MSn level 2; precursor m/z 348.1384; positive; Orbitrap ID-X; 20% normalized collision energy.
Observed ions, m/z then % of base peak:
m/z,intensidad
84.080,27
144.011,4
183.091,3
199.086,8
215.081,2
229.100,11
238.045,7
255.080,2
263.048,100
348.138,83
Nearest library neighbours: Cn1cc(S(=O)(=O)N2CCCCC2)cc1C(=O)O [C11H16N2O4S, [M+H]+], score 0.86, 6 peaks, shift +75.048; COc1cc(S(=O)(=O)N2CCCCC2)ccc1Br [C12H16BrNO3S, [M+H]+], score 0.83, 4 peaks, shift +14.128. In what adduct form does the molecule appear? [M+H]+. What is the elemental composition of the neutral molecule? C17H21N3O3S. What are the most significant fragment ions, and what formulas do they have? 263.048 C12H11N2O3S+, 229.100 C10H17N2O2S+, 199.086 C12H11N2O+, 144.011 C5H6NO2S+, 84.080 C5H10N+. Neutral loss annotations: C5H11N (piperidine) to 263.048. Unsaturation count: 9. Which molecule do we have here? 1-METHYL-N-PHENYL-4-(PIPERIDINE-1-SULFONYL)-1H-PYRROLE-2-CARBOXAMIDE. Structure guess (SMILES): Cn1cc(S(=O)(=O)N2CCCCC2)cc1C(=O)Nc1ccccc1.
